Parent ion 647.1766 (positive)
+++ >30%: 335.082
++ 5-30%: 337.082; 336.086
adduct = [2M+Na]+
neutral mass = 312.0932
formula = C17H16N2O2S
fragments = 335.082 C17H16N2NaO2S+
instrument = Bruker timsTOF Pro 2
collision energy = 60 eV
ccs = 243.2
